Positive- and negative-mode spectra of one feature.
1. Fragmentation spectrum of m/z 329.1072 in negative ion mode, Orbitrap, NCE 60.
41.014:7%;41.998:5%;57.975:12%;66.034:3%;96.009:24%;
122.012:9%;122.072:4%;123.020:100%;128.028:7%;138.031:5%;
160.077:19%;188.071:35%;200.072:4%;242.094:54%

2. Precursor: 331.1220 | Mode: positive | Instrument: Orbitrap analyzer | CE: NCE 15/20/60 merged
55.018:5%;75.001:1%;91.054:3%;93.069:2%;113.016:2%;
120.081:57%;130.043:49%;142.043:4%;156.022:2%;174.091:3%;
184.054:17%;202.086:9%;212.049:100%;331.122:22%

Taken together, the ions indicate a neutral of 330.1145 from 329.1072 as [M-H]-, 330.1147 from 331.1220 as [M+H]+.
Deduce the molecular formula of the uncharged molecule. C16H18N4O2S
Can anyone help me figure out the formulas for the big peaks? from the [M-H]- precursor, 188.071 C11H10NO2-, 160.077 C10H10NO-, 128.028 C4H6N3S-, 123.020 C5H3N2O2-, 96.009 C4H2NO2-
Give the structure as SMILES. CCc1nnc(NC(=O)C2CC(=O)N(c3cccc(C)c3)C2)s1
